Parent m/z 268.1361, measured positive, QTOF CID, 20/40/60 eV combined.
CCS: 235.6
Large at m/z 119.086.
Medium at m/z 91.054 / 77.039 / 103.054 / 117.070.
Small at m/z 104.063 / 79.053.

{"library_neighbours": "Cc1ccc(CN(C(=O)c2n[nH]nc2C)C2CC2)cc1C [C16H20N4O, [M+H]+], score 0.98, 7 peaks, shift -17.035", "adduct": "[M+H]+", "neutral_mass": "267.1293", "candidate_formulas": "C14H21NO2S (-1.8 ppm), C12H15F2N5 (-2.7 ppm), C7H18FN7OS (+4.0 ppm), C11H22FNO3S (-6.1 ppm), C9H16F3N5O (-7.0 ppm); 14 CHNOPSFCl formulas within 10 ppm", "formula": "C14H21NO2S", "fragments": "119.086 C9H11+; 117.070 C9H9+; 104.063 C8H8+; 103.054 C8H7+; 91.054 C7H7+; 77.039 C6H5+", "diagnostic_ions": "91.054 = benzyl/tropylium, 77.039 = phenyl", "groups": "amide, benzene ring", "smiles": "CCCNC(=O)CS(=O)Cc1cc(C)ccc1C", "name": "2-[(2,5-dimethylphenyl)methanesulfinyl]-N-propylacetamide"}
